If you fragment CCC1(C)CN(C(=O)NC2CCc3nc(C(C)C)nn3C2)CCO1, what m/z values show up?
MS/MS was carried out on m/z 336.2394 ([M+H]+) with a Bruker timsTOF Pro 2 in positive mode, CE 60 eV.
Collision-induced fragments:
110.0712=0.04;122.0719=0.05;124.0872=0.04;125.0951=0.25;138.1028=0.07;148.0873=0.08;149.0948=0.07;162.1033=0.04;
164.1188=0.26;191.0934=0.41;192.1009=0.25;207.1246=1.00
CCS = 187.5
